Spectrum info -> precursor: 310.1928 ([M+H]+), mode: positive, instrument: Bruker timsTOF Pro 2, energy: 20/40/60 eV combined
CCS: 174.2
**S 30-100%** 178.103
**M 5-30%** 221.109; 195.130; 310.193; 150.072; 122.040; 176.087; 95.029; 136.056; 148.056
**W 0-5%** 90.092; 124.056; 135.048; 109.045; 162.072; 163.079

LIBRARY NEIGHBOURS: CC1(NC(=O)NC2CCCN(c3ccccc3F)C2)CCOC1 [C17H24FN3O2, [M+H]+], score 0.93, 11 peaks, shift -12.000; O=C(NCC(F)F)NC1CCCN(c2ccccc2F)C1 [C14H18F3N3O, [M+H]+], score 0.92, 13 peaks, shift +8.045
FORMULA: C16H24FN3O2
FRAGMENTS: 221.109 C12H14FN2O+, 195.130 C11H16FN2+, 178.103 C11H13FN+
SMILES: CCC(CO)NC(=O)NC1CCCN(c2cccc(F)c2)C1
